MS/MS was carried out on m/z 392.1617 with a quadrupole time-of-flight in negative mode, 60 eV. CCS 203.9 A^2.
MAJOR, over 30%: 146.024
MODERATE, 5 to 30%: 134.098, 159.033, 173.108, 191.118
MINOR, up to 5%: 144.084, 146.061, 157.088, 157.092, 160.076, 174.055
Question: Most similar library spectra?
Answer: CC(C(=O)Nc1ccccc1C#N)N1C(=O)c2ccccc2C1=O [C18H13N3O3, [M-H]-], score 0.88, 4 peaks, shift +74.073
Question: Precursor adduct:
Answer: [M-H]-
Question: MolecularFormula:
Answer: C22H23N3O4
Question: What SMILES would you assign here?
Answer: Cc1cc(C)c(NC(=O)CNC(=O)C(C)N2C(=O)c3ccccc3C2=O)c(C)c1
